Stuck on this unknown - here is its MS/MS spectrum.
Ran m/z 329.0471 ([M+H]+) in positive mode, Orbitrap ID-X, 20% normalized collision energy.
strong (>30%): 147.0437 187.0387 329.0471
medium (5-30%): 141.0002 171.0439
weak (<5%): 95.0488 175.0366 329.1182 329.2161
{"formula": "C17H12O5S", "rdbe": "12", "smiles": "O=C(CS(=O)(=O)c1ccccc1)c1cc2ccccc2oc1=O"}
